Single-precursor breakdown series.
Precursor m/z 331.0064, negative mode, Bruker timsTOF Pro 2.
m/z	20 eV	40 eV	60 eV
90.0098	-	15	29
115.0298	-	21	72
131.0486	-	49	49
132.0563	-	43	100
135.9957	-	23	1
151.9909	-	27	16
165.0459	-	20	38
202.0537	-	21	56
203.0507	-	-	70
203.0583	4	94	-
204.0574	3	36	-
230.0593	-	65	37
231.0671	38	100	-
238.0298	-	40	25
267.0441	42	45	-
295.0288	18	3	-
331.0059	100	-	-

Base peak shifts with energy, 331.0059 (C14H8ClN4O2S-) first, then 132.0563 (C7H6N3-) at the top of the ramp.
Question: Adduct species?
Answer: [M-H]-
Question: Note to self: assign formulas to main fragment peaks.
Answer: 295.0288 C14H7N4O2S-, 135.9957 C7H3ClN-, 132.0563 C7H6N3-, 115.0298 C7H3N2-
Question: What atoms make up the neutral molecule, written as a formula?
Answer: C14H9ClN4O2S
Question: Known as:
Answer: 2-chloro-4-cyano-N-(1H-indazol-4-yl)benzene-1-sulfonamide
Question: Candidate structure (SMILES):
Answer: N#Cc1ccc(S(=O)(=O)Nc2cccc3[nH]ncc23)c(Cl)c1
